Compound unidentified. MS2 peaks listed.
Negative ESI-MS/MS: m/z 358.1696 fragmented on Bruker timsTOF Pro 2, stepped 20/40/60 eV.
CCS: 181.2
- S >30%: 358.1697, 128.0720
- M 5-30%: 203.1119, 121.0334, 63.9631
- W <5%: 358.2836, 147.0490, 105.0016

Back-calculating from [M-H]-, 358.1696 + 1.0073 yields a neutral mass of 359.1769 Da.
formula_candidates=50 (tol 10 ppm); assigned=C17H29NO5S; error=+0.6 ppm; rdbe=4
Taking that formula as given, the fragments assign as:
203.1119 C10H19O2S-, loss of C7H9NO3
128.0720 C6H10NO2-, loss of C11H18O3S
121.0334 C4H9O2S-, loss of C13H19NO3
63.9631 O2S-, loss of C17H28NO3
Annotation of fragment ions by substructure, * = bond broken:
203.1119 *C(C(C)C)S(=O)(=O)C1CCCCC1
128.0720 *N1CCC(C)(C(=O)O)C1
121.0334 *C(C(C)C)S(*)(=O)=O
Candidate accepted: CC(C)C(C(=O)N1CCC(C)(C(=O)O)C1)S(=O)(=O)C1CCCCC1, C17H29NO5S.
